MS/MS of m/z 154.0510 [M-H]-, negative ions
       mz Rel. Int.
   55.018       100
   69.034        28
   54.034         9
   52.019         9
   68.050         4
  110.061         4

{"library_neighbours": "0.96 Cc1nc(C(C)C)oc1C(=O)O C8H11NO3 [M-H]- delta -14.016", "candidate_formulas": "C7H9NO3 (+0.2 ppm), C5H11F2NS (+1.6 ppm)", "formula": "C7H9NO3", "precursor_ion": "C7H8NO3-", "smiles": "CCc1nc(C)c(C(=O)O)o1", "instrument": "Orbitrap ID-X", "collision_energy": "NCE 60%"}
